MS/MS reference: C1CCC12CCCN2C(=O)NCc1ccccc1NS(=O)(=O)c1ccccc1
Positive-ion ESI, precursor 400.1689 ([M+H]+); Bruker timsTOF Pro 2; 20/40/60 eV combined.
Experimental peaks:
93.0704 87 C7H9+
95.0861 586 C7H11+
96.0831 123 C6H10N+
110.0969 88 C7H12N+
112.1127 226 C7H14N+
138.0920 999 C8H12NO+
167.0737 140
180.0815 102
182.0972 413
246.0591 202 C13H12NO2S+
263.0859 175
400.1703 695 C21H26N3O3S+
Collision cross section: 192.2
